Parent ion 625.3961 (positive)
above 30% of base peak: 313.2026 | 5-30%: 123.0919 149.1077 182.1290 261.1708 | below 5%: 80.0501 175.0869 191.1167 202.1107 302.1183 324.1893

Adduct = [2M+H]+
Formula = C18H24N4O
Fragments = 313.2026 C18H25N4O+, 182.1290 C9H16N3O+, 149.1077 C9H13N2+, 123.0919 C7H11N2+
Groups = amide, pyridine, pyrrolidine, pyrazole
Smiles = Cc1n[nH]c(C)c1C(C)CC(=O)N1CCCC1c1cccnc1
Name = 3-(3,5-dimethyl-1H-pyrazol-4-yl)-1-[2-(pyridin-3-yl)pyrrolidin-1-yl]butan-1-one
Instrument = Bruker timsTOF Pro 2
Collision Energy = stepped 20/40/60 eV
Ccs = 244.5
